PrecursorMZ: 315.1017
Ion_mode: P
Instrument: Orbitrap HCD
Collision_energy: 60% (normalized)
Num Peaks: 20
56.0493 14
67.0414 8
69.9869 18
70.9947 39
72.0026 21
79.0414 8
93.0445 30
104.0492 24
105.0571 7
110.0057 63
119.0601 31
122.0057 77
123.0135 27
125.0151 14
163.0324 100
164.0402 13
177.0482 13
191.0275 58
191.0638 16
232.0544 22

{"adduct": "[M+H]+", "neutral_mass": "314.0950", "precursor_ion": "C14H15N6OS+", "fragments": "191.0275 C9H7N2OS+; 163.0324 C8H7N2S+; 110.0057 C5H4NS+", "formula": "C14H14N6OS", "rdbe": "11", "groups": "amide; thiazole", "smiles": "Cc1nc(-n2cccc2)sc1C(=O)N1CC(n2ccnn2)C1"}
